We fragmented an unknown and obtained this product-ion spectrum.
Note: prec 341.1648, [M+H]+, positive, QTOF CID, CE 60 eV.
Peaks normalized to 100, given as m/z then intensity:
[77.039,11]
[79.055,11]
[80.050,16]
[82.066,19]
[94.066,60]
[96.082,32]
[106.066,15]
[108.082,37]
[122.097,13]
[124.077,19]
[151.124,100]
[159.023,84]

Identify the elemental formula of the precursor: C15H25N4O3S+
Which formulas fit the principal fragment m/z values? 151.124 C9H15N2+, 108.082 C7H10N+, 96.082 C6H10N+, 94.066 C6H8N+, 82.066 C5H8N+
Q: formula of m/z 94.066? C6H8N+
Identify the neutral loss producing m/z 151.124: C6H10N2O3S
Predicted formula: C15H24N4O3S
Suggested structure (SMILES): Cc1nn(C)cc1S(=O)(=O)N1CC2(CCNCC2)C2COCC21
